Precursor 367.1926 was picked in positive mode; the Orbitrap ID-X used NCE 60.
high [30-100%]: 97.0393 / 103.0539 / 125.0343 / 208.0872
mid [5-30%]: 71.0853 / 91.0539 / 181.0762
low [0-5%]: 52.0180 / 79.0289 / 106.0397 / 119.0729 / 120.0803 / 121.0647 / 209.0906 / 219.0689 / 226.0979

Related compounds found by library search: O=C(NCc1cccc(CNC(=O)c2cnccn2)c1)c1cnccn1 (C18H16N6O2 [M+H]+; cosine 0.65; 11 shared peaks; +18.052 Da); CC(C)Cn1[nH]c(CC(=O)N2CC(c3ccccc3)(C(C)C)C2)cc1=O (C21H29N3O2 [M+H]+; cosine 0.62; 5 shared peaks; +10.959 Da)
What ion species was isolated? [M+H-H2O]+
Formula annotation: C19H25BN4O4
What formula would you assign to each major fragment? 226.0979 C13H12N3O+; 208.0872 C13H10N3+; 103.0539 C8H7+; 91.0539 C7H7+; 71.0853 C5H11+
Class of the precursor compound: Amino acids, peptides, and analogues
Structure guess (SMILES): CC(C)CC(NC(=O)C(Cc1ccccc1)NC(=O)c1cnccn1)B(O)O
Name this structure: Bortezomib
